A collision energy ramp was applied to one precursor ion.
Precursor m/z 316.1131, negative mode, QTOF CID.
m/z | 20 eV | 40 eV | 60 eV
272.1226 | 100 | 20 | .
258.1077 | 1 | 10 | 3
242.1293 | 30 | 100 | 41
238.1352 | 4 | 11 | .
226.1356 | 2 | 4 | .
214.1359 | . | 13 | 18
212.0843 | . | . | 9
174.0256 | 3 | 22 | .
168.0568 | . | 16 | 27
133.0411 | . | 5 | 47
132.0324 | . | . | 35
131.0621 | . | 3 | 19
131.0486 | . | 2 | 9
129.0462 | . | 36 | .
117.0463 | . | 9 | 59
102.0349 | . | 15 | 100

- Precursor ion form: [M-H]-
- Product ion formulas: 272.1226 C15H18N3S-; 214.1359 C13H16N3-; 174.0256 C9H6N2S-; 168.0568 C10H6N3-; 131.0621 C8H7N2-; 129.0462 C8H5N2-
- Molecular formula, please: C16H19N3O2S
- Structure, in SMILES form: CC1CCN(c2nc3ccccc3nc2SCC(=O)O)CC1
- What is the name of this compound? 2-{[3-(4-methylpiperidin-1-yl)quinoxalin-2-yl]sulfanyl}acetic acid
